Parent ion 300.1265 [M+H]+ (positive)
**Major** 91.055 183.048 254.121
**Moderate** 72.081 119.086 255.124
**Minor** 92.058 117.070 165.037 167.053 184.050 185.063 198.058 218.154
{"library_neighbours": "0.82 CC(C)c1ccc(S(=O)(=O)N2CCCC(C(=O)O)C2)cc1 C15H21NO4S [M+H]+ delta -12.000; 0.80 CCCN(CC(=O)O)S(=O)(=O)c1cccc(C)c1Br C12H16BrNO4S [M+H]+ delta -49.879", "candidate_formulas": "C14H21NO4S (+0.3 ppm), C15H14FN5O (+3.3 ppm), C11H20ClF2N3O2 (-6.6 ppm); 29 CHNOPSFCl formulas within 10 ppm", "formula": "C14H21NO4S", "precursor_ion": "C14H22NO4S+", "fragments": "254.121 C13H20NO2S+, 183.048 C9H11O2S+, 119.086 C9H11+, 91.055 C7H7+, 72.081 C4H10N+", "diagnostic_ions": "91.055 = benzyl/tropylium, 72.081 = valine immonium", "smiles": "CCCc1ccccc1S(=O)(=O)NC(C(=O)O)C(C)C", "instrument": "Bruker timsTOF Pro 2", "collision_energy": "20 eV", "ccs": "175.6"}
